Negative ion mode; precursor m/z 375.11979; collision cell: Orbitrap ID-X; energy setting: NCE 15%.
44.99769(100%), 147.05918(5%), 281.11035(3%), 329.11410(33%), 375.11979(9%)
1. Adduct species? [M+HCOO]-
2. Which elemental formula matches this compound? C15H20F2N2O2S
3. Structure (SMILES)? CSCC(C)NC(=O)NC1CCOC1c1ccc(F)c(F)c1
4. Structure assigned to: rac-1-[(2R,3S)-2-(3,4-difluorophenyl)oxolan-3-yl]-3-[1-(methylsulfanyl)propan-2-yl]urea
